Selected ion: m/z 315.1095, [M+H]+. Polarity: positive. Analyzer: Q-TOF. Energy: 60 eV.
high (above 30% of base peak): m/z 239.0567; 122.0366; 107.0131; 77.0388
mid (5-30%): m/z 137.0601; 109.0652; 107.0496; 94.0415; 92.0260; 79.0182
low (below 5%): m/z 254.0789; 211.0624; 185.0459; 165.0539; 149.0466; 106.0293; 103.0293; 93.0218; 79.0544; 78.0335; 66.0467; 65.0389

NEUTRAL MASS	314.1015
FRAGMENTS	239.0567 C12H7N4O2+; 137.0601 C8H9O2+; 109.0652 C7H9O+; 107.0496 C7H7O+; 77.0388 C6H5+
FORMULA	C15H14N4O4
SMILES	C(=O)(Nc1nnc(-c2ccoc2)[nH]1)c1cc(OC)cc(OC)c1
